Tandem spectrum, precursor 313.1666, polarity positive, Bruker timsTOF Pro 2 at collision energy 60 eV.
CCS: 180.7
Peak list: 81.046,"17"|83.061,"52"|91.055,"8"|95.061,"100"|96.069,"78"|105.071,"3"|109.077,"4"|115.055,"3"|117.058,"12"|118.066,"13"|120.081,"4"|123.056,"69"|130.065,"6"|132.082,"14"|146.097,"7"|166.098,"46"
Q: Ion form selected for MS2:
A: [M+H]+
Q: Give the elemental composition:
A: C17H20N4O2
Q: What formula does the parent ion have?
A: C17H21N4O2+
Q: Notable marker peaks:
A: 91.055 = benzyl/tropylium
Q: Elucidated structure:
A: Cc1nccn1CC(=O)NC(C)C(=O)N1CCc2ccccc21
Q: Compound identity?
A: N-[1-(2,3-dihydro-1H-indol-1-yl)-1-oxopropan-2-yl]-2-(2-methyl-1H-imidazol-1-yl)acetamide
